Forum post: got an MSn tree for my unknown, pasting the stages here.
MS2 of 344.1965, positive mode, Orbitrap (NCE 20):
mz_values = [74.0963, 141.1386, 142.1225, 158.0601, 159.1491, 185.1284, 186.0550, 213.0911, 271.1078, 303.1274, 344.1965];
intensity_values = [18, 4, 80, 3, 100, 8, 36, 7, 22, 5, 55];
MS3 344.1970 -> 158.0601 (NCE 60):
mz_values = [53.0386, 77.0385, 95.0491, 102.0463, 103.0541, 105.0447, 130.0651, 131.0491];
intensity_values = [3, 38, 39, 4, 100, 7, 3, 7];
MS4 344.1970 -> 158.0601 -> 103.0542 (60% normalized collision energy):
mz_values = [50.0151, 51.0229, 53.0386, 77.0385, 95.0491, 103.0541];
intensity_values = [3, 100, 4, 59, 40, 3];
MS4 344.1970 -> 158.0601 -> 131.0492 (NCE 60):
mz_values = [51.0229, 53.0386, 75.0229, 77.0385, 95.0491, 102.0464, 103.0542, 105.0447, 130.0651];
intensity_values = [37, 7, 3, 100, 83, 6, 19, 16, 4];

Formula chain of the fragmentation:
C19H26N3O3+ -(C9H18N2O2)-> C10H8NO+ -(C2HNO)-> C8H7+
C19H26N3O3+ -(C9H18N2O2)-> C10H8NO+ -(CHN)-> C9H7O+
Q: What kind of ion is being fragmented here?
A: [M+H]+
Q: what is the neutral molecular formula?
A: C19H25N3O3
Q: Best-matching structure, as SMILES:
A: CCN(CC)C(=O)CCCNC(=O)Cc1cc2ccccc2c(=O)[nH]1
Q: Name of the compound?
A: N,N-diethyl-4-[2-(1-oxo-1,2-dihydroisoquinolin-3-yl)acetamido]butanamide
